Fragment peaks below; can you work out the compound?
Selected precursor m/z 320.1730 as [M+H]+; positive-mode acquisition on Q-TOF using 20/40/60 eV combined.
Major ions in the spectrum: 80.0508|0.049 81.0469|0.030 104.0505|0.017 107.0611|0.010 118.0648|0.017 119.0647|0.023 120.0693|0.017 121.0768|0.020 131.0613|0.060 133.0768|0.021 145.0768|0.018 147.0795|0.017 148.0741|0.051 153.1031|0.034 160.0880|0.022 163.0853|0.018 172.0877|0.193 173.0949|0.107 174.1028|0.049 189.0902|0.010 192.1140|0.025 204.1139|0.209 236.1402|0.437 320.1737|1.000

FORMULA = C15H21N5O3
SMILES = COCc1nc(C)cc(N2CC(OC)CC2c2nc(C)no2)n1
